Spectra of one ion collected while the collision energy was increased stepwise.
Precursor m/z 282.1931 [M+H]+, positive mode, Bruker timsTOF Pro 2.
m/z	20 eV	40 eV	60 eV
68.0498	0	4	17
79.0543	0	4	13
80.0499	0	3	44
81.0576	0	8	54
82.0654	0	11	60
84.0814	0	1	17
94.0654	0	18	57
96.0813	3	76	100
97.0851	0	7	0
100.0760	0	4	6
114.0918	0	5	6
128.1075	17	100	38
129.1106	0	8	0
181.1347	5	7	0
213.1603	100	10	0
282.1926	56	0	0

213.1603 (C11H21N2O2+) rules the low-energy spectrum, and 96.0813 (C6H10N+) rules the high-energy one.
What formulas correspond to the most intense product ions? 213.1603 C11H21N2O2+; 128.1075 C7H14NO+; 96.0813 C6H10N+; 94.0654 C6H8N+; 84.0814 C5H10N+; 82.0654 C5H8N+; 81.0576 C5H7N+; 80.0499 C5H6N+. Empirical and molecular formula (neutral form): C13H23N5O2. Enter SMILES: n1(CCC(=O)N(C)CC2CC(OC)CN2C)cncn1.
